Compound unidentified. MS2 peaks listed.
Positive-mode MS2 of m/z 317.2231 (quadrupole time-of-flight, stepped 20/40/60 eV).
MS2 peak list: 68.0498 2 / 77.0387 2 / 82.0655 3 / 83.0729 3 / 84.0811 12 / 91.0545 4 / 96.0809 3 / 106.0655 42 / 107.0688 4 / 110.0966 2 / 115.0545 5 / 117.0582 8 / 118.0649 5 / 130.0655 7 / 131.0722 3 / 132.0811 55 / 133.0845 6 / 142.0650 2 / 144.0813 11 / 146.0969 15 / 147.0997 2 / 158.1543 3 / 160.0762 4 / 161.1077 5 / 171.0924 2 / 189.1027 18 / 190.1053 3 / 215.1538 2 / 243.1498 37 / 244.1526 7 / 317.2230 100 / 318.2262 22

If [M+H]+ is correct, the neutral compound is 317.2231 - 1.0073 = 316.2158 Da.
Tolerance 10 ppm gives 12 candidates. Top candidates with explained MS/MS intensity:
C19H28N2O2 +2.4 ppm, 78%
C14H29ClN6 +5.1 ppm, 28%
C12H25FN8O +7.2 ppm, 40%
Assigned: C19H28N2O2; ppm error +2.4; rings + double bonds 7.
Breaking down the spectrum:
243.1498 C15H19N2O+, loss of C4H10O
189.1027 C11H13N2O+, loss of C8H16O
146.0969 C10H12N+, loss of C9H17NO2
144.0813 C10H10N+, loss of C9H19NO2
132.0811 C9H10N+, loss of C10H19NO2
106.0655 C7H8N+, loss of C12H21NO2
84.0811 C5H10N+, loss of C14H19NO2; tetrahydropyridinium (piperidine type)
Annotation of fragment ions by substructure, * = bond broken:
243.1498 *C1CCN(C2CCc3ccccc3NC2=O)CC1
106.0655 *Cc1ccccc1N*
84.0811 *C1CCN(*)CC1
Identified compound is 3-[4-(2-methylpropoxy)piperidin-1-yl]-2,3,4,5-tetrahydro-1H-1-benzazepin-2-one; C19H28N2O2; CC(C)COC1CCN(C2CCc3ccccc3NC2=O)CC1
